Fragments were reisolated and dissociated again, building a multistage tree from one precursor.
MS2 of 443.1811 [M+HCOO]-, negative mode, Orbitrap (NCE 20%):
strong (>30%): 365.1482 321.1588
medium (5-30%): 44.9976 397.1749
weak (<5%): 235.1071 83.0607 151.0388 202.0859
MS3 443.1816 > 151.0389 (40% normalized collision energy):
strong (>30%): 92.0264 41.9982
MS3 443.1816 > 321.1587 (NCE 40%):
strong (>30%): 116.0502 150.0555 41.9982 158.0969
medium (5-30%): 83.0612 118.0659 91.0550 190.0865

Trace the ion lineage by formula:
C23H27N2O7- -(C15H20N2O4)-> C8H7O3-
1. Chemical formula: C22H26N2O5
2. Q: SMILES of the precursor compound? COC(=O)C(Cc1ccccc1)NC(=O)CCCNC(=O)c1cccc(OC)c1
